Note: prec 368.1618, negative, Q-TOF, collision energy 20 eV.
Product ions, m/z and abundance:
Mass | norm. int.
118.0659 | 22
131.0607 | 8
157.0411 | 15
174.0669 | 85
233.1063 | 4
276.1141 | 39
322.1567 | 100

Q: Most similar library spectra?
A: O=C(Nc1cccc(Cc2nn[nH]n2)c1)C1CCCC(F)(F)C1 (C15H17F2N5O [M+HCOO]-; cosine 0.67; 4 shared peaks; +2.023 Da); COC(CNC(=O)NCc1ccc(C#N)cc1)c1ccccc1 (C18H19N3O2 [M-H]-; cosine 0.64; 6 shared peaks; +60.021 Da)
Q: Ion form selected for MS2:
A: [M+HCOO]-
Q: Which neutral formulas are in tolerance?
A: C19H21N3O2 (+0.7 ppm), C14H21F4N3O (+4.7 ppm), C17H20F3N3 (+8.2 ppm); 29 CHNOPSFCl formulas within 10 ppm
Q: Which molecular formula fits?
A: C19H21N3O2
Q: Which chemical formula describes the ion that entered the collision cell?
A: C20H22N3O4-
Q: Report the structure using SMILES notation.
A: CCOC(CNC(=O)NCc1cccc(C#N)c1)c1ccccc1
